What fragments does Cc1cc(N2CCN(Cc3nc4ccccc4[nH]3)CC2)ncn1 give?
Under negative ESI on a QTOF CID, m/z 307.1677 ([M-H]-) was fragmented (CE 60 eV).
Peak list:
mz Abund
81.046 0.03
107.061 0.02
108.057 0.23
130.054 1.00
131.062 0.13
143.062 0.05
